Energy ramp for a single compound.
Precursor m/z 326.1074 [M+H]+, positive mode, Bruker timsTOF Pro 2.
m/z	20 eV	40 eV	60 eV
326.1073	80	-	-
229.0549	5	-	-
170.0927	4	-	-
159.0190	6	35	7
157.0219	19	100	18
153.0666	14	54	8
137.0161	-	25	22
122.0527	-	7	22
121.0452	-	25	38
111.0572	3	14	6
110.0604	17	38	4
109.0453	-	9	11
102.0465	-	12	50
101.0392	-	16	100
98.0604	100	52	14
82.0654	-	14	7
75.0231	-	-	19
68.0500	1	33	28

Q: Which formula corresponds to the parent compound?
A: C15H17ClFN3O2
Q: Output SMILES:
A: Cc1noc(C)c1CNC(=O)NC(C)c1ccc(F)c(Cl)c1
